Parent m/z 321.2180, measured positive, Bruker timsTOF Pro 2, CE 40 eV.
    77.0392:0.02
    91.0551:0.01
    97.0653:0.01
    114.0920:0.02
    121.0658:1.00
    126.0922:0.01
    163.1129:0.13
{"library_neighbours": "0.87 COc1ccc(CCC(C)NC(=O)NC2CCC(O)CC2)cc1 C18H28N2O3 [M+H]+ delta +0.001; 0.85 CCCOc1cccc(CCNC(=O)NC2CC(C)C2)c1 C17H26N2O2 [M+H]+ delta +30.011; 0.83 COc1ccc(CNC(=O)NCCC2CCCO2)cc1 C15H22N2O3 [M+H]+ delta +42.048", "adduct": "[M+H]+", "formula": "C18H28N2O3", "smiles": "O1CCC(C(N)C(=O)NCc2ccc(OCCC)cc2C)CC1"}
